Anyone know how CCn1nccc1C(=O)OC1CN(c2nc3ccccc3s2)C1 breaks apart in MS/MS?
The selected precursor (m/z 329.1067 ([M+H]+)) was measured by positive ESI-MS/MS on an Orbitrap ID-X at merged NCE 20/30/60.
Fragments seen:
strong (>30%): 189.048 [C10H9N2S+] 329.107 [C16H17N4O2S+]
medium (5-30%): 95.024 [C4H3N2O+] 109.010 123.055 [C6H7N2O+] 136.021 [C7H6NS+] 149.029 162.037 [C9H8NS+] 205.043 [C10H9N2OS+]
weak (<5%): 109.052 130.065 137.071 [C7H9N2O+]
